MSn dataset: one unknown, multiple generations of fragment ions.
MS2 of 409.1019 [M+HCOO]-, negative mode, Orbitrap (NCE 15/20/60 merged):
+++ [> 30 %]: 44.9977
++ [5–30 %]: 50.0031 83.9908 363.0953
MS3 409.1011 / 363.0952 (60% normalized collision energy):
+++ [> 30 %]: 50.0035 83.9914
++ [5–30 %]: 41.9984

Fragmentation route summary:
C17H21N4O4S2-, minus CH2O2 gives C16H19N4O2S2-
Proposed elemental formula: C16H20N4O2S2
Assigned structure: O=C(NCc1nccs1)C1CCC(C(=O)NCc2nccs2)CC1
Name: (1r,4r)-N1,N4-bis[(1,3-thiazol-2-yl)methyl]cyclohexane-1,4-dicarboxamide
